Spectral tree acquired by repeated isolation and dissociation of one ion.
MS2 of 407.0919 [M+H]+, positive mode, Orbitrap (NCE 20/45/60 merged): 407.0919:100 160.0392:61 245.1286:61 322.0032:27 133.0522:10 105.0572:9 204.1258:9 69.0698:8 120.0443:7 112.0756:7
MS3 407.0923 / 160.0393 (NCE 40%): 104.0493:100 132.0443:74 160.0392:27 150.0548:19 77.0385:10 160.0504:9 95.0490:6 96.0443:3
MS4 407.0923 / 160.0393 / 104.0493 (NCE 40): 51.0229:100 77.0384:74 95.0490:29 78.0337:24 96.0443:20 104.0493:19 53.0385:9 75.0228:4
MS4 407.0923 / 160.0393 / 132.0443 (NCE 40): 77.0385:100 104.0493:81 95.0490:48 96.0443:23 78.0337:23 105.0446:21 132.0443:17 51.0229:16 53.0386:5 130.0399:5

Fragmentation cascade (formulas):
C20H21Cl2N2O3+, minus C11H15Cl2NO gives C9H6NO2+, minus C2O2 gives C7H6N+
C20H21Cl2N2O3+, minus C11H15Cl2NO gives C9H6NO2+, minus CO gives C8H6NO+
Formula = C20H20Cl2N2O3
Smiles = O=C(COc1ccc(Cl)cc1Cl)Nc1ccc(C(=O)N2CCCCC2)cc1
